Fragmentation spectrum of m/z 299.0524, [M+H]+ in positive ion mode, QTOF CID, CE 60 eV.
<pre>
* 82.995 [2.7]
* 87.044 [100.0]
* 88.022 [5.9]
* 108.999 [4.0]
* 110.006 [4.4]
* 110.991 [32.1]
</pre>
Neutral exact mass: 298.0446
Predicted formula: C12H14N2O3S2
Peak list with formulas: 110.991 C5H3OS+, 87.044 C4H7O2+
Structural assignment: CCOC(=O)CCCSc1nnc(-c2cccs2)o1
